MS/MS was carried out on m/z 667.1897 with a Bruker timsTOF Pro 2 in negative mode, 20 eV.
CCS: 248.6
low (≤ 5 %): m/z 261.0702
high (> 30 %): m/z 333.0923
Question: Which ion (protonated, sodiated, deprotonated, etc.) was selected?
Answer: [2M-H]-
Question: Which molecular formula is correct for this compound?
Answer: C16H18N2O4S
Question: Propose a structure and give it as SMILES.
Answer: O=C(O)CCN(C(=O)c1cccc2scnc12)C1CCOCC1
